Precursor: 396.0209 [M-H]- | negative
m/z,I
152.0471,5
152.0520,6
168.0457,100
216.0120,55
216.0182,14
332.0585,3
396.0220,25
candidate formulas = C11H13ClF5N3O3S (-1.1 ppm), C19H12ClN3O3S (-1.5 ppm), C20H7N5O3S (+3.1 ppm), C12H11N7O5S2 (+4.7 ppm), C16H10ClF6NO2 (-5.7 ppm); 205 CHNOPSFCl formulas within 10 ppm
formula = C19H12ClN3O3S
neutral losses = O2S (sulfur dioxide) to 332.0585
smiles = Clc1ccc(-c2noc(CN3c4cccc5cccc(c45)S3(=O)=O)n2)cc1
instrument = Bruker timsTOF Pro 2
collision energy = 20 eV
ccs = 193.2
